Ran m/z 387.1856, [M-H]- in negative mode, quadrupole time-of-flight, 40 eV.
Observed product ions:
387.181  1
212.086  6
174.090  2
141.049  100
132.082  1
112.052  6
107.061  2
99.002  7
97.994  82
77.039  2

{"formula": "C20H28N4O2S", "smiles": "CC(C)c1cnc(NC(=O)N(C)CC2(O)CCN(Cc3ccccc3)C2)s1"}
